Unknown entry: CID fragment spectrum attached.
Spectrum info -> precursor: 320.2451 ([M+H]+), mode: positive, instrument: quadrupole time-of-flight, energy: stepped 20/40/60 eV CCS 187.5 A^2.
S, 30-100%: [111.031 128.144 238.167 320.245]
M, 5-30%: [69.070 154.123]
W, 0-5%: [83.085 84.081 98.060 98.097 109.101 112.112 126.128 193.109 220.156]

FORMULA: C17H29N5O
SMILES: n1c(NC(=O)N2CCCC(CC)CC2)ncn1C1CCCCC1
